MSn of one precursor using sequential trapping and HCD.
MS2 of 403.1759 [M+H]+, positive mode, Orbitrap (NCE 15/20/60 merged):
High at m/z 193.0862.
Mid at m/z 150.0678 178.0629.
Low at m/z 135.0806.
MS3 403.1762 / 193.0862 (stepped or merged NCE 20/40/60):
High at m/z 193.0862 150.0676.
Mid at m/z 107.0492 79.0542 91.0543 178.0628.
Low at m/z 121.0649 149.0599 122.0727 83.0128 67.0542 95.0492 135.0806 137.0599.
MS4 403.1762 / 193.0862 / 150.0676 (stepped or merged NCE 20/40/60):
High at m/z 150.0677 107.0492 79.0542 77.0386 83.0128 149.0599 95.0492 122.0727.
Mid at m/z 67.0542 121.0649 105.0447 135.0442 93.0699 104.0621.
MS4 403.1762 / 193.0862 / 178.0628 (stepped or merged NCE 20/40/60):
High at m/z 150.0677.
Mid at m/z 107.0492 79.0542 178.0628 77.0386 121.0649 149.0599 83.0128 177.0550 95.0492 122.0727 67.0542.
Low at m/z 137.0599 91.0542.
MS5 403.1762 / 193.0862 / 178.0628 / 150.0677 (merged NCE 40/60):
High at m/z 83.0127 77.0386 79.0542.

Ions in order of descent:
C22H27O7+, minus C11H14O4 gives C11H13O3+, minus C2H3O gives C9H10O2+
C22H27O7+, minus C11H14O4 gives C11H13O3+, minus CH3 gives C10H10O3+, minus CO gives C9H10O2+
1. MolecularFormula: C22H26O7
2. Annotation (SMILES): Cc1c(C)c(O)c(C)c(OC)c1C(=O)Oc1c(C)c(C)c(C(=O)O)c(OC)c1C
